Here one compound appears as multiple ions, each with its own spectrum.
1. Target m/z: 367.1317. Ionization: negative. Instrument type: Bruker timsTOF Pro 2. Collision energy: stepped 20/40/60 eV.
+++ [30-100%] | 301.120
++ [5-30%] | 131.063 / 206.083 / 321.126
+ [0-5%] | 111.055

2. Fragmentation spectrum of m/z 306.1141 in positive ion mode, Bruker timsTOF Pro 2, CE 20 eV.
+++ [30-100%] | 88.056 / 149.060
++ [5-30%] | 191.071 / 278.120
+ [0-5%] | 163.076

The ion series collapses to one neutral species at 322.1335 from 367.1317 as [M+HCOO]-; 322.1334 from 306.1141 as [M+H-NH3]+.
1. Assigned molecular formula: C16H19FN2O4
2. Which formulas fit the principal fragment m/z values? from the [M+HCOO]- precursor, 321.126 C16H18FN2O4-; 301.120 C16H17N2O4-; 131.063 C5H8FN2O-; 111.055 C5H7N2O-
3. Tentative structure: NC(=O)C1CC(F)CN1C(=O)CCc1ccc2c(c1)OCCO2
